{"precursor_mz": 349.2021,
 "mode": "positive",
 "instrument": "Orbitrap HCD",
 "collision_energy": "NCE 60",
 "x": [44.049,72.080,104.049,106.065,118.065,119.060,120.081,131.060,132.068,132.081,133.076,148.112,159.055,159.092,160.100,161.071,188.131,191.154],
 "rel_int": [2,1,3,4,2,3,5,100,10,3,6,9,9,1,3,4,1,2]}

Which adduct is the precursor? [M+H]+
Which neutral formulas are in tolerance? C21H24N4O (-0.5 ppm), C13H28N6O3S (+1.3 ppm), C15H29ClF4N2 (-2.1 ppm), C9H27F2N8O2P (-4.1 ppm); 17 CHNOPSFCl formulas within 5 ppm
Assigned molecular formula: C21H24N4O
Assign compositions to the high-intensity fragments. 159.055 C9H7N2O+, 132.068 C8H8N2+, 131.060 C8H7N2+
Detected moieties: amide; aniline nitrogen; benzene ring; pyridine; piperazine
Annotated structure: CCC1CN(c2ccccc2)CCN1C(=O)Cc1c[nH]c2ncccc12
Compound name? 1-(2-ethyl-4-phenylpiperazin-1-yl)-2-{1H-pyrrolo[2,3-b]pyridin-3-yl}ethan-1-one
